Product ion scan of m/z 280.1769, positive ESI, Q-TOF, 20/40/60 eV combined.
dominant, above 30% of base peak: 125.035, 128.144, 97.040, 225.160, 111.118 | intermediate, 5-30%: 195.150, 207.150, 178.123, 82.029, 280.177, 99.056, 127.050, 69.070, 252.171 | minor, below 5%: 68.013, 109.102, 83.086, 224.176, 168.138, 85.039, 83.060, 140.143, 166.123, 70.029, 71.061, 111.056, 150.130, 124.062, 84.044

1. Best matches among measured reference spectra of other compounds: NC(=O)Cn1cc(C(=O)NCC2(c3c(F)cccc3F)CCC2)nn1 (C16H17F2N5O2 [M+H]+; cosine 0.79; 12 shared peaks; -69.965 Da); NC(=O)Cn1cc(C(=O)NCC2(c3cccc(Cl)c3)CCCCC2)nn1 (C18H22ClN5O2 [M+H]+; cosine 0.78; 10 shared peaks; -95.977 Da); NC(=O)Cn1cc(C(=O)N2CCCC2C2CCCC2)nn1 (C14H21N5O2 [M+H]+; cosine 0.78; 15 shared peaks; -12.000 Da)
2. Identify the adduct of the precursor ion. [M+H]+
3. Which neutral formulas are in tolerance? C13H21N5O2 (+0.4 ppm), C8H22ClN9 (+3.4 ppm), C11H26N3O3P (-5.6 ppm); 8 CHNOPSFCl formulas within 10 ppm
4. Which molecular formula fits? C13H21N5O2
5. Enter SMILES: NC(=O)Cn1cc(C(=O)NCCC2CCCCC2)nn1
